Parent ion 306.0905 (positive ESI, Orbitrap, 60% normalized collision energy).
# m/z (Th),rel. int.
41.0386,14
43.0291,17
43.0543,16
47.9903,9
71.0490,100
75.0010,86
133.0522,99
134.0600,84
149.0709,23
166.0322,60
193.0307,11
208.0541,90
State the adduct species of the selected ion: [M+H]+
Exact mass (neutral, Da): 305.0834
Elemental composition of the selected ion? C14H16N3O3S+
Which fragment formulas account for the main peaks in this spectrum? 208.0541 C9H10N3OS+; 71.0490 C4H7O+; 43.0543 C3H7+
m/z 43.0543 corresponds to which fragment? C3H7+
Anyone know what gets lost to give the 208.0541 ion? C5H6O2
So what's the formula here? C14H15N3O3S
What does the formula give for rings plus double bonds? 9
Functional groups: amide; methoxy; benzene ring
Give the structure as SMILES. COc1ccc(-c2nnc(NC(=O)C3CCCO3)s2)cc1
